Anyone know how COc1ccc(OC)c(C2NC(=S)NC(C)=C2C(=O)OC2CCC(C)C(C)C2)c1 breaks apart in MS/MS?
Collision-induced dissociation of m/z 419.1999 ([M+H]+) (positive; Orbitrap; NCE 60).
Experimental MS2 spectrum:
55.0542: I = 11 <C4H7+>
69.0698: I = 65 <C5H9+>
71.9901: I = 18 <C2H2NS+>
84.0443: I = 12 <C4H6NO+>
137.0597: I = 19 <C8H9O2+>
153.0116: I = 10 <C6H5N2OS+>
159.0805: I = 11 <C11H11O+>
166.0863: I = 15 <C9H12NO2+>
171.0224: I = 41 <C6H7N2O2S+>
172.0758: I = 11
173.0837: I = 68 <C11H11NO+>
174.0677: I = 20 <C11H10O2+>
176.0470: I = 92
189.0913: I = 14 <C12H13O2+>
191.0703: I = 50
200.0707: I = 10 <C12H10NO2+>
204.1021: I = 55 <C12H14NO2+>
215.0705: I = 100 <C13H11O3+>
232.0971: I = 35 <C13H14NO3+>
233.0811: I = 31 <C13H13O4+>
